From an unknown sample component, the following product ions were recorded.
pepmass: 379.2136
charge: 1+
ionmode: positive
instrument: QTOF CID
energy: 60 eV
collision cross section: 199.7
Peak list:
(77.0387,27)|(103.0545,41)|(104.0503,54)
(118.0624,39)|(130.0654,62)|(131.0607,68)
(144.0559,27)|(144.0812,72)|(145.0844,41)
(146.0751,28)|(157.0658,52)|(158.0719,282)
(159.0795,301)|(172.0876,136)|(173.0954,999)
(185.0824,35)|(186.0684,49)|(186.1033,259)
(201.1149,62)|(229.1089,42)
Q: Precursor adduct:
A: [M+H]+
Q: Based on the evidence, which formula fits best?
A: C22H26N4O2
Q: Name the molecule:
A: 6-cyclopropyl-N-[2-(3-methylphenoxy)ethyl]-1-(propan-2-yl)-1H-pyrazolo[3,4-b]pyridine-4-carboxamide
Q: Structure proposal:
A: Cc1cccc(OCCNC(=O)c2cc(C3CC3)nc3c2cnn3C(C)C)c1
